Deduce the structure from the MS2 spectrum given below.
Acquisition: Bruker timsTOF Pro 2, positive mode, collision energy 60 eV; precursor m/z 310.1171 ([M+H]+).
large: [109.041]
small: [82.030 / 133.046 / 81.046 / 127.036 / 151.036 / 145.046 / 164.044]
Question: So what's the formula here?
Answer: C15H14F3N3O
Question: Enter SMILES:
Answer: Cn1cc(C(=O)N2CCC(F)(c3cc(F)cc(F)c3)C2)cn1
